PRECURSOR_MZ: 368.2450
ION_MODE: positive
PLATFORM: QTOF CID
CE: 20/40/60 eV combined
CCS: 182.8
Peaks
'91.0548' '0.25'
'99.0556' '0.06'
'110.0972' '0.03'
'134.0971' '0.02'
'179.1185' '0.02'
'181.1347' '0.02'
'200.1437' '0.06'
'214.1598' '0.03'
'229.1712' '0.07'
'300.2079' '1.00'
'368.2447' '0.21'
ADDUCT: [M+H]+
FORMULA: C21H29N5O
SMILES: C(Cn1ccnc1)NC(=O)N1CCC2(CCCN(Cc3ccccc3)C2)C1
